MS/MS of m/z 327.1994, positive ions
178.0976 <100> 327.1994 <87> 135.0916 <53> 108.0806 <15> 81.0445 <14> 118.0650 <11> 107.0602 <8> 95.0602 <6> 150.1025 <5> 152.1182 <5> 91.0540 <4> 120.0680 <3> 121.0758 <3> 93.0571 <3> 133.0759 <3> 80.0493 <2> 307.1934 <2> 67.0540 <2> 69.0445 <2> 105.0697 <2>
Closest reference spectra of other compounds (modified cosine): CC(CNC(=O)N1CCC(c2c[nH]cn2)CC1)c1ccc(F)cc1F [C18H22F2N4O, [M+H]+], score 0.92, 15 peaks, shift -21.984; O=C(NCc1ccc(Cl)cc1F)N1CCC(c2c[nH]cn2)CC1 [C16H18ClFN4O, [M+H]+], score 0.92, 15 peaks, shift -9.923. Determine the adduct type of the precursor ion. [M+H]+. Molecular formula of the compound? C16H24F2N4O. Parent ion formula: C16H25F2N4O+. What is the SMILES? O=C(NCC1CCCCC1(F)F)N1CCC(c2cnc[nH]2)CC1. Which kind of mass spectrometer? Orbitrap ID-X. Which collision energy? stepped or merged NCE 15/20/30/60.
